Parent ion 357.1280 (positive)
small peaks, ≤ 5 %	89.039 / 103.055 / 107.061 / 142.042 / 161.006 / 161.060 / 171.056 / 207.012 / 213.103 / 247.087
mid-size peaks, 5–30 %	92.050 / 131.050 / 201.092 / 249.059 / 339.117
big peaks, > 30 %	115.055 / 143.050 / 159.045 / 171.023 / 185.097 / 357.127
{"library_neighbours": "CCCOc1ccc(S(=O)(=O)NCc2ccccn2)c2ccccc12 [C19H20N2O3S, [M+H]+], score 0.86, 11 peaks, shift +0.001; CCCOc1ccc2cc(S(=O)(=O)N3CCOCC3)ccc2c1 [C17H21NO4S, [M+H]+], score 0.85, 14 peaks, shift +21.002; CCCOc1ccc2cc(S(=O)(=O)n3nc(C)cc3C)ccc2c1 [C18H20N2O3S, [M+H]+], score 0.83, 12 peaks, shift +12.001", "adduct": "[M+H]+", "formula": "C19H20N2O3S", "fragments": "339.117 C19H19N2O2S+, 249.059 C13H13O3S+, 185.097 C13H13O+, 143.050 C10H7O+, 142.042 C10H6O+, 115.055 C9H7+, 107.061 C6H7N2+, 92.050 C6H6N+", "neutral_losses": "H2O (water) to 339.117", "name": "6-propoxy-N-[(pyridin-2-yl)methyl]naphthalene-2-sulfonamide", "smiles": "CCCOc1ccc2cc(S(=O)(=O)NCc3ccccn3)ccc2c1", "instrument": "Bruker timsTOF Pro 2", "collision_energy": "20/40/60 eV combined", "ccs": "189.2"}
